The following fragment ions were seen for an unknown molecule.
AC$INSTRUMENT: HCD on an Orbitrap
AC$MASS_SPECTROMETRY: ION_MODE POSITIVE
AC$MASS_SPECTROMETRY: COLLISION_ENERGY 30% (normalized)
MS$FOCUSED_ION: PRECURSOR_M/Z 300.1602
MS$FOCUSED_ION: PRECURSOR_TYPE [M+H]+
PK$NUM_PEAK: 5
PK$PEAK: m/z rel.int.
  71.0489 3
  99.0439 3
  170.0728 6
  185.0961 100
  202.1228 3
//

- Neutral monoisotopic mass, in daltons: 299.1521
- Deduce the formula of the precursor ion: C18H22NO3+
- Fragment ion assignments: 185.0961 C13H13O+; 170.0728 C12H10O+; 71.0489 C4H7O+
- Assign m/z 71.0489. C4H7O+
- Neutral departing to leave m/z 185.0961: C5H9NO2
- MolecularFormula: C18H21NO3
- Ring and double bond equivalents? 9
- Groups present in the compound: amide; alcohol; methoxy; benzene ring
- In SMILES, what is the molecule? COc1ccc2ccccc2c1CCNC(=O)C1CC(O)C1
